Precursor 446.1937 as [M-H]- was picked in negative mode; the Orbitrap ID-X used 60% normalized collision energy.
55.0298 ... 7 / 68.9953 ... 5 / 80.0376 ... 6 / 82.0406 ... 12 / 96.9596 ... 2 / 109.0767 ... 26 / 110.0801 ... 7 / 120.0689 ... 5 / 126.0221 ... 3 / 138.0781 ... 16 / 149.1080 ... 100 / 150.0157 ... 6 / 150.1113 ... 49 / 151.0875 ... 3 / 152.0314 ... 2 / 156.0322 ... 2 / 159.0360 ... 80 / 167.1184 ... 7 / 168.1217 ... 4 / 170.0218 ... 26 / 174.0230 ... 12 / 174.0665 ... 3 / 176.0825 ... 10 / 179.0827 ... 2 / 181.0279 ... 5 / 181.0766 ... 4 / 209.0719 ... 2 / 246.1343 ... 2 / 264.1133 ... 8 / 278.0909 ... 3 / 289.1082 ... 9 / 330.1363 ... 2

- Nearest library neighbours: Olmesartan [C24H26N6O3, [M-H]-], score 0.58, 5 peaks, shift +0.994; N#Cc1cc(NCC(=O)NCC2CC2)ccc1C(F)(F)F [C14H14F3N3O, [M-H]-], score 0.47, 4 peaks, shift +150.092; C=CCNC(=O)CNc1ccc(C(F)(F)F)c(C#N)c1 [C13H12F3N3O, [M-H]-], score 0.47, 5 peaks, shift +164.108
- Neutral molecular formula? C21H24F3N7O
- Annotation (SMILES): CNc1nc(C)nc(NC2CCCC(C(=O)NCc3ccc(C#N)cc3C(F)(F)F)C2)n1
